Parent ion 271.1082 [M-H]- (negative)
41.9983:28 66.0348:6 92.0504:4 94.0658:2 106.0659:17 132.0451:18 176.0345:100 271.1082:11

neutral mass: 272.1161
formula: C15H16N2O3
diagnostic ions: 41.9983 = cyanate
smiles: Cc1ccc(C(=O)O)cc1NC(=O)C1(C#N)CCCC1
instrument: Orbitrap ID-X
collision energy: merged NCE 20/30/60
